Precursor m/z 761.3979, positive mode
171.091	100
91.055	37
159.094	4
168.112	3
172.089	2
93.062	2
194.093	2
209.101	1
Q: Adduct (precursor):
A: [2M+H]+
Q: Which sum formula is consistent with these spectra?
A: C20H24N6O2
Q: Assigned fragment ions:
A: 171.091 C11H11N2+, 91.055 C7H7+
Q: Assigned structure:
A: Cc1noc(C2CCCN(C(=O)NCc3cnn(Cc4ccccc4)c3)C2)n1
Q: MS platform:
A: Bruker timsTOF Pro 2
Q: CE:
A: 60 eV
Q: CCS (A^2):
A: 266.1
